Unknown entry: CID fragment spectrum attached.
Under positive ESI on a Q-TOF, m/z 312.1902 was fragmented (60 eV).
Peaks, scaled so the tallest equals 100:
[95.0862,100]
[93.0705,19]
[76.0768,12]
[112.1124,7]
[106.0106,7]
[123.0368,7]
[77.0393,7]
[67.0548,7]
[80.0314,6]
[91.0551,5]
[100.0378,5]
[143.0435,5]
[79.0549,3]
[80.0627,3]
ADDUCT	[M+H]+
NEUTRAL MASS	311.1821
PRECURSOR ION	C13H25F3N3O2+
FORMULA	C13H24F3N3O2
SMILES	CN(CCO)C1(CNC(=O)NCC(F)(F)F)CCCCC1
